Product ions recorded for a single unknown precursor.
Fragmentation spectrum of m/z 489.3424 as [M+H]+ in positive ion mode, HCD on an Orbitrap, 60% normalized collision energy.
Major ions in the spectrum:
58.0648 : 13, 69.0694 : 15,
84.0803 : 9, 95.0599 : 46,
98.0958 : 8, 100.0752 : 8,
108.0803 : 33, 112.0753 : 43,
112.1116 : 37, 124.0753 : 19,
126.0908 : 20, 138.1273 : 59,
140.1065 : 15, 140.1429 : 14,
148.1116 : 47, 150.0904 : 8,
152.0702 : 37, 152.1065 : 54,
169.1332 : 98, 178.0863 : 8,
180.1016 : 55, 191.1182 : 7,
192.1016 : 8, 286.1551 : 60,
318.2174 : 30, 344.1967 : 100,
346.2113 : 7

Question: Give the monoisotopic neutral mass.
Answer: 488.3363
Question: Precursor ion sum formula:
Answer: C27H45N4O4+
Question: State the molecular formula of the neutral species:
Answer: C27H44N4O4
Question: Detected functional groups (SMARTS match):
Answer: ester, amide, tertiary amine, piperidine
Question: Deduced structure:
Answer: CCOC(=O)c1[nH]c(C)c(CCC(=O)N2CCCC(C(=O)NCCCN3CCCCCC3)C2)c1C
